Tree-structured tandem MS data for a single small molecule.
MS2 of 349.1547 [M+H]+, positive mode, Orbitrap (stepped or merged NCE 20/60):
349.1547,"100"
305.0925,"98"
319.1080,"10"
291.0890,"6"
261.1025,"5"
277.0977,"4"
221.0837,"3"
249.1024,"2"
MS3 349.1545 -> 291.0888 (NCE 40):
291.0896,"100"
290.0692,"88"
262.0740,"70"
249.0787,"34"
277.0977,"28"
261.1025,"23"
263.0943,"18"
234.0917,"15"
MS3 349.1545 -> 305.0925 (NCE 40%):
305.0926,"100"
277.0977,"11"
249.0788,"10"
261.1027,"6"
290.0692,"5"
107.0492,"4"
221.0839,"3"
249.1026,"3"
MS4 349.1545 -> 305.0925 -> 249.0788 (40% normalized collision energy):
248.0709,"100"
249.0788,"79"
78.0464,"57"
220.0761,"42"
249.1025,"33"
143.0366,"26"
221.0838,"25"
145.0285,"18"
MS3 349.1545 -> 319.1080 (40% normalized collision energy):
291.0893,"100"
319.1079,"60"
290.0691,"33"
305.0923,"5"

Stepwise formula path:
C21H21N2O3+ -(C3H8)-> C18H13N2O3+ -(C2H2NO)-> C16H11NO2+
C21H21N2O3+ -(C2H6)-> C19H15N2O3+
- Composition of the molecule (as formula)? C21H20N2O3
- Canonical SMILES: o1c(=O)c(-c2nc3cc(C)ccc3o2)cc2ccc(N(CC)CC)cc12
